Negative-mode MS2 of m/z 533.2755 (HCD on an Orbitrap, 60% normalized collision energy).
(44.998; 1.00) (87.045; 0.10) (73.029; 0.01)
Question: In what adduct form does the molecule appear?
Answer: [M+HCOO]-
Question: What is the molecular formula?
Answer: C28H40O7
Question: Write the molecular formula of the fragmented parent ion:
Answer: C29H41O9-
Question: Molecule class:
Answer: Pregnane steroids
Question: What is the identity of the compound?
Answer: Hydrocortisone buteprate
Question: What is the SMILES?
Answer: CCCC(=O)OC1(C(=O)COC(=O)CC)CCC2C3CCC4=CC(=O)CCC4(C)C3C(O)CC21C
